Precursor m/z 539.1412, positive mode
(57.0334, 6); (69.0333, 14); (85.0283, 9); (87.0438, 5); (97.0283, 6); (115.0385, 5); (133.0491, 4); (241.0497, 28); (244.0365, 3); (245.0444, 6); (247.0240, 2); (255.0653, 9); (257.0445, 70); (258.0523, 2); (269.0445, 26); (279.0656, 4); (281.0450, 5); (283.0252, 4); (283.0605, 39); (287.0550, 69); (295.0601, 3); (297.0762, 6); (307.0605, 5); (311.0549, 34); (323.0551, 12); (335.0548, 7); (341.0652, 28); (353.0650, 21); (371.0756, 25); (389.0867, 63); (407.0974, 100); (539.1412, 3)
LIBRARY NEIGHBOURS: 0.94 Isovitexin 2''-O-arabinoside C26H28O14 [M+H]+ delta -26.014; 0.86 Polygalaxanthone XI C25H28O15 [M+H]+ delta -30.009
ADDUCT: [M+H]+
NEUTRAL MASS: 538.1323
FORMULA: C24H26O14
FRAGMENTS: 407.0974 C19H19O10+, 389.0867 C19H17O9+, 341.0652 C18H13O7+, 311.0549 C17H11O6+, 287.0550 C15H11O6+, 283.0605 C16H11O5+, 257.0445 C14H9O5+, 241.0497 C14H9O4+
NEUTRAL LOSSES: C5H8O4 (an anhydropentose) to 407.0974
RDBE: 12
CLASS: Benzopyrans
NP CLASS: Shikimates and Phenylpropanoids; Xanthones; Plant xanthones
SMILES: O=c1c2cc(O)ccc2oc2cc(O)c(C3OC(CO)C(O)C(O)C3OC3OCC(O)(CO)C3O)c(O)c12
NAME: Sibiricaxanthone B
MAIN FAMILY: Polygalaceae
INSTRUMENT: Orbitrap ID-X
COLLISION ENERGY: NCE 15/20/60 merged
